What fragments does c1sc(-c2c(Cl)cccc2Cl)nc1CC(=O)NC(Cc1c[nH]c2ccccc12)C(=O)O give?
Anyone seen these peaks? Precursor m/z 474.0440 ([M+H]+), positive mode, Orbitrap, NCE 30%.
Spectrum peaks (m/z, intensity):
#Ion m/z	I(rel)	ion
130.0650	12	C9H8N+
159.0914	100	C10H11N2+
169.0758	11	C11H9N2+
188.0703	57	C11H10NO2+
205.0968	6	C11H13N2O2+
241.9588	50	C10H6Cl2NS+
243.9744	8	C10H8Cl2NS+
269.9536	58	C11H6Cl2NOS+
286.9804	14	C11H9Cl2N2OS+
287.9644	17
410.0271	57	C21H14Cl2N3S+
428.0377	18	C21H16Cl2N3OS+
